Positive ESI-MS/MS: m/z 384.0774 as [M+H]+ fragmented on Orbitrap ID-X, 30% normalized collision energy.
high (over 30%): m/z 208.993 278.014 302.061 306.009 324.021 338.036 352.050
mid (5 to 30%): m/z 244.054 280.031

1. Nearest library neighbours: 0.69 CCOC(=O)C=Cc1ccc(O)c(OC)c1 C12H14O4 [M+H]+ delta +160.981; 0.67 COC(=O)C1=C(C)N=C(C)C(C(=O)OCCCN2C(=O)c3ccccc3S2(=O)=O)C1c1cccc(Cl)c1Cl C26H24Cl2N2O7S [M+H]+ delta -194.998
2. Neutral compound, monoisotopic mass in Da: 383.0691
3. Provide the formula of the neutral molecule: C18H19Cl2NO4
4. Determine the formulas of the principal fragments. 352.050 C17H16Cl2NO3+, 338.036 C16H14Cl2NO3+, 324.021 C15H12Cl2NO3+, 306.009 C15H10Cl2NO2+, 302.061 C16H13ClNO3+, 280.031 C14H12Cl2NO+, 278.014 C14H10Cl2NO+, 208.993 C11H7Cl2+
5. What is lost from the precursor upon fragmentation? CH4O (methanol) to 352.050, C2H6O (ethanol) to 338.036
6. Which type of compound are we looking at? Hydropyridines
7. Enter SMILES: CCOC(=O)C1=C(C)NC(C)=C(C(=O)OC)C1c1cccc(Cl)c1Cl
8. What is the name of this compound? felodipine
